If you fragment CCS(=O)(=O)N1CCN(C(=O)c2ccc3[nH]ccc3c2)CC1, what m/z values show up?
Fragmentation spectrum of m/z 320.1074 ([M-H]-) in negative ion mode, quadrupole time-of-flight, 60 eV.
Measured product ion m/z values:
115.042 28
129.058 29
169.040 28 C10H5N2O-
171.057 55 C10H7N2O-
183.057 100 C11H7N2O-
184.064 55 C11H8N2O-
199.088 5 C12H11N2O-
226.099 56 C13H12N3O-
